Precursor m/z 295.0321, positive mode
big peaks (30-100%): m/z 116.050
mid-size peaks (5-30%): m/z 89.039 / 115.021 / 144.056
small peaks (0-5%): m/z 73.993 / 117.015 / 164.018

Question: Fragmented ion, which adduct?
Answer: [M+H]+
Question: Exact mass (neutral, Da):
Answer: 294.0245
Question: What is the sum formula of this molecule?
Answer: C11H10N4O2S2
Question: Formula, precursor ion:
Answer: C11H11N4O2S2+
Question: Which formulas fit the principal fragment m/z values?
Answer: 116.050 C8H6N+; 115.021 C5H7OS+; 89.039 C7H5+
Question: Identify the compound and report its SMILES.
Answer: Cc1nnc(NS(=O)(=O)c2ccc(CC#N)cc2)s1
Question: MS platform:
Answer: Bruker timsTOF Pro 2
Question: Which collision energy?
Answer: 40 eV
Question: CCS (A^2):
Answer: 168.1
